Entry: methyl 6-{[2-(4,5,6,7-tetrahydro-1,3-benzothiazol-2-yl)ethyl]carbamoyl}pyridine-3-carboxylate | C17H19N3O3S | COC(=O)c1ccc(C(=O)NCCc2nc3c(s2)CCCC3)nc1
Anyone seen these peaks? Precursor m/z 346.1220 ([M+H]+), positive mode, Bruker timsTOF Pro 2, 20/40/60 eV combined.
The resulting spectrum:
'166.069' '100', '346.123' '37', '138.038' '12', '79.054' '6', '168.066' '5', '136.040' '4', '113.042' '3', '77.039' '3'
